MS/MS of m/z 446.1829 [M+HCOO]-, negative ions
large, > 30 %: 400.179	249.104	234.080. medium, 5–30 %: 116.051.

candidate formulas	C23H23N5O2 (-1.2 ppm), C10H25ClF5N9 (+1.3 ppm), C12H25F6N5O3 (-3.6 ppm); 83 CHNOPSFCl formulas within 10 ppm
formula	C23H23N5O2
fragments	400.179 C23H22N5O2-; 249.104 C16H13N2O-
neutral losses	CH2O2 (formic acid from the adduct) to 400.179
groups	amide, methoxy, benzene ring, imidazole, pyrazole
name	N-[3-(1H-imidazol-1-yl)propyl]-3-(4-methoxyphenyl)-1-phenyl-1H-pyrazole-4-carboxamide
smiles	COc1ccc(-c2nn(-c3ccccc3)cc2C(=O)NCCCn2ccnc2)cc1
instrument	Bruker timsTOF Pro 2
collision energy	stepped 20/40/60 eV
ccs	218.4
